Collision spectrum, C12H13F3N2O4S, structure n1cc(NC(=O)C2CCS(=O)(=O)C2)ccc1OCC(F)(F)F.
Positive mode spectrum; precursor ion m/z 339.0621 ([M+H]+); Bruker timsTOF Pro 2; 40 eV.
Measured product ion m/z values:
247.070  100%
193.060  60%
110.048  46%
129.001  32%
164.059  20%
147.012  16%
147.056  11%
